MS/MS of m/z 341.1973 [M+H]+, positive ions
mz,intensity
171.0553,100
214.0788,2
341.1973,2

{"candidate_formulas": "C19H24N4O2 (+0.3 ppm), C15H29FO7 (+0.9 ppm), C9H22F2N10O2 (+1.5 ppm), C11H28N6O4S (+2.2 ppm), C13H30Cl2N6 (-2.6 ppm); 19 CHNOPSFCl formulas within 5 ppm", "formula": "C19H24N4O2", "fragments": "171.0553 C10H7N2O+", "smiles": "CCN1CCC2OCCN(C(=O)c3ccccc3-n3cccn3)C2C1", "instrument": "Orbitrap ID-X", "collision_energy": "30% (normalized)"}
